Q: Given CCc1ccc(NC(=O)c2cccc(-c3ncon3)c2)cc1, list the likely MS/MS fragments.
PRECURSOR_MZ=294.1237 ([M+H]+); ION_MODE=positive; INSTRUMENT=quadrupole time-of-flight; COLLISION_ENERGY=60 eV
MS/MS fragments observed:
ProductMz	Height	annotation
90.0343	1.00	C6H4N+
117.0451	0.27	C7H5N2+
173.0373	0.08
145.0398	0.06	C8H5N2O+
118.0295	0.05	C7H4NO+
102.0344	0.04	C7H4N+
75.0235	0.03	C6H3+
77.0393	0.03	C6H5+
